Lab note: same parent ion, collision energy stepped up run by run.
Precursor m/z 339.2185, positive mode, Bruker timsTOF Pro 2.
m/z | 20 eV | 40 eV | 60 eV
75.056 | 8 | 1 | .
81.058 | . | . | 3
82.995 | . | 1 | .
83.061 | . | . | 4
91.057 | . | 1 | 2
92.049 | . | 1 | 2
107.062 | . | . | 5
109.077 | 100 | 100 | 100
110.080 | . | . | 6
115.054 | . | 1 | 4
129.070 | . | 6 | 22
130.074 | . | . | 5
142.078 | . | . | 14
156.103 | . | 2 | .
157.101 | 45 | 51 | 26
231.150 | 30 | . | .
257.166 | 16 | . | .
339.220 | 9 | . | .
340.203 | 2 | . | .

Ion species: [M+H]+
What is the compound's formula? C20H26N4O
Which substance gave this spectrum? 3-(1,2,2a,3,4,5-hexahydroacenaphthylen-1-yl)-1-methyl-1-[1-(1-methyl-1H-pyrazol-4-yl)ethyl]urea
Give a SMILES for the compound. N(C)(C(=O)NC1CC2CCCc3cccc1c32)C(C)c1cnn(C)c1
